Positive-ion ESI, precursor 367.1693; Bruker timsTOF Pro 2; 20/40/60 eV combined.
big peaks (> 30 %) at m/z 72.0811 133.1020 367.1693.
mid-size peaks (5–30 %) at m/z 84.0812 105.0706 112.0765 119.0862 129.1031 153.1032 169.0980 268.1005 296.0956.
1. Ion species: [M+H]+
2. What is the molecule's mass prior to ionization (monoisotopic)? 366.1613
3. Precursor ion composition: C18H27N2O4S+
4. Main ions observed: 153.1032 C8H13N2O+, 133.1020 C10H13+, 112.0765 C6H10NO+, 84.0812 C5H10N+, 72.0811 C4H10N+
5. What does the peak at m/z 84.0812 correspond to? C5H10N+
6. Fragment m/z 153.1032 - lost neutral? C10H14O3S
7. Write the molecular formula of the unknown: C18H26N2O4S
8. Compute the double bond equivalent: 7
9. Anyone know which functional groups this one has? amide; sulfone; benzene ring; pyrrolidine
10. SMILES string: Cc1cc(C)c(C)c(S(=O)(=O)CC(=O)NCC(=O)N2CCCC2)c1C
